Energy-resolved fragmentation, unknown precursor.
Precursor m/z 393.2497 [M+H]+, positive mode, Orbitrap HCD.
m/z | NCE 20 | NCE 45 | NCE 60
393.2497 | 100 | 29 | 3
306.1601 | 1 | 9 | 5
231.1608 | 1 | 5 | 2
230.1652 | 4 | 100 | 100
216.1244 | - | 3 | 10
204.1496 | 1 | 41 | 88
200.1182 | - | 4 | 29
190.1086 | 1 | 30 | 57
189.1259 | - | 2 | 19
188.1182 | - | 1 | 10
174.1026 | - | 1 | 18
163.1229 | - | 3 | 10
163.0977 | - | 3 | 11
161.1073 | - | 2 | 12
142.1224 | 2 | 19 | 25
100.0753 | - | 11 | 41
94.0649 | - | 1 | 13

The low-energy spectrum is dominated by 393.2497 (C21H29N8+), the high-energy spectrum by 230.1652 (C14H20N3+).
What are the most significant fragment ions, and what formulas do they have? 230.1652 C14H20N3+, 204.1496 C12H18N3+, 200.1182 C12H14N3+, 190.1086 C9H12N5+, 189.1259 C11H15N3+, 174.1026 C10H12N3+, 161.1073 C10H13N2+
Write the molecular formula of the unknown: C21H28N8
Elucidated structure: CCc1c(C)nc(C2CC2)nc1N1CCN(c2c(C)c(C)nc3ncnn23)CC1
